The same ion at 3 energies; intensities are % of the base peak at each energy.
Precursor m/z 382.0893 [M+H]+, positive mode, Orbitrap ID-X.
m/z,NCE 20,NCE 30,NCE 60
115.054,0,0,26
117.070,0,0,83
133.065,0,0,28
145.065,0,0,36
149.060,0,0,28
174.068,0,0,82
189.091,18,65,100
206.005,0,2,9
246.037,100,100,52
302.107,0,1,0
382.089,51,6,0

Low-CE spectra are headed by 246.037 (C8H12N3O2S2+); high-CE spectra are headed by 189.091 (C12H13O2+).
Write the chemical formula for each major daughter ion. 246.037 C8H12N3O2S2+; 189.091 C12H13O2+; 174.068 C11H10O2+; 149.060 C9H9O2+; 145.065 C10H9O+; 133.065 C9H9O+; 117.070 C9H9+; 115.054 C9H7+. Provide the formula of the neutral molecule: C16H19N3O4S2. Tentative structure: Cc1nc(N2CCCC2c2ccc3c(c2)OCCO3)sc1S(N)(=O)=O.
